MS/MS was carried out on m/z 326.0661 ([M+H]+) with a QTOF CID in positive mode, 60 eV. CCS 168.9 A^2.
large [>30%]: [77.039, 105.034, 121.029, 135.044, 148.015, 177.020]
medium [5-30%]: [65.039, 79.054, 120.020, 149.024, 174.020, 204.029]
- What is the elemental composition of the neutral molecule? C17H11NO6
- Report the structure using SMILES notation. O=C(O)c1ccc2c(c1)C(=O)N(Cc1ccc3c(c1)OCO3)C2=O
